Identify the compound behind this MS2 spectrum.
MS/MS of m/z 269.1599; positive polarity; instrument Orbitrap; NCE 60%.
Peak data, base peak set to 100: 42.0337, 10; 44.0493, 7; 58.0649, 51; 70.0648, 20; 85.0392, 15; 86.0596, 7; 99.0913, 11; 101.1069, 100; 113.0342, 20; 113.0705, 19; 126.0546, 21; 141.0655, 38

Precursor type [M+H]+; M(neutral) = 269.1599 - 1.0073 = 268.1526 Da.
5 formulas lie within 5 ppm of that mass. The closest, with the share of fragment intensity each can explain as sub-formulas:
C7H21ClN8O -0.2 ppm, 64%
C10H22F2N4S -2.6 ppm, 62%
C12H23ClF2N2 +3.1 ppm, 62%
C12H20N4O3 -3.4 ppm, 100%
Since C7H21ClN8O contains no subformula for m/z 113.0342, and C12H20N4O3 yields C4H5N2O2+, the latter is preferred.
Highest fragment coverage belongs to C12H20N4O3, which deviates by -3.4 ppm and has RDBE 5.
Main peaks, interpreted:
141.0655 C6H9N2O2+, loss of C6H12N2O
126.0546 C6H8NO2+, loss of C6H13N3O
113.0705 C5H9N2O+, loss of C7H12N2O2
113.0342 C4H5N2O2+, loss of C8H16N2O
101.1069 C5H13N2+, loss of C7H8N2O3
99.0913 C5H11N2+, loss of C7H10N2O3
85.0392 C3H5N2O+, loss of C9H16N2O2
70.0648 C4H8N+, loss of C8H13N3O3
58.0649 C3H8N+, loss of C9H13N3O3
Each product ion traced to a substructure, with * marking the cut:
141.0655 *CCCN1C(=O)CNC1=O
113.0705 *C(=O)N1CCN(*)CC1
113.0342 *CN1C(=O)CNC1=O
101.1069 *N1CCN(C)CC1
Output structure CN1CCN(C(=O)CCCN2C(=O)CNC2=O)CC1, formula C12H20N4O3.
